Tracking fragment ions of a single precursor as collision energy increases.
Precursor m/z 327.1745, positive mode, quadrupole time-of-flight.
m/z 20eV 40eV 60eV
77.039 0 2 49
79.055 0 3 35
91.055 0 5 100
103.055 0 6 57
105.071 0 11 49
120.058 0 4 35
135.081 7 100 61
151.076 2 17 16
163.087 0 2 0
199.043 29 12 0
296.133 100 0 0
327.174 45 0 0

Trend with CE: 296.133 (C15H22NO3S+) dominant early, 91.055 (C7H7+) dominant late.
Adduct	[M+H]+
Fragments	296.133 C15H22NO3S+; 199.043 C9H11O3S+; 135.081 C9H11O+; 120.058 C8H8O+; 105.071 C8H9+; 103.055 C8H7+; 91.055 C7H7+; 79.055 C6H7+
Formula	C16H26N2O3S
Smiles	CNCC1CCN(S(=O)(=O)c2cc(C)c(OC)cc2C)CC1
